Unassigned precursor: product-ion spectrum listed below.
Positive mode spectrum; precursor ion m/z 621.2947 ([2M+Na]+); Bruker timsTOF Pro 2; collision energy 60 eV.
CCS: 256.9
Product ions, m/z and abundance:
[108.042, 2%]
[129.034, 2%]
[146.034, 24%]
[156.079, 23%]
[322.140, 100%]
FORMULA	C18H21NO3
SMILES	COc1ccc(OCC(=O)N(c2ccccc2)C(C)C)cc1
